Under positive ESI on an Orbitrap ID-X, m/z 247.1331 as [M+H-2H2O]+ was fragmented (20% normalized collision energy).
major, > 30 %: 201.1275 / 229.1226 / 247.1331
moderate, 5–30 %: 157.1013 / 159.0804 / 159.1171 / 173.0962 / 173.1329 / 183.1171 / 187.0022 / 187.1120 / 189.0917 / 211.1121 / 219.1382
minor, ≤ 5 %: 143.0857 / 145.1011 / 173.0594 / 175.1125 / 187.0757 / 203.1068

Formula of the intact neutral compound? C15H22O5. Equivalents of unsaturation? 5. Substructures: carboxylic acid; lactone; alcohol. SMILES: CC1CCC2C(=C)C(=O)OC2C(C)(O)C1CCC(=O)O.
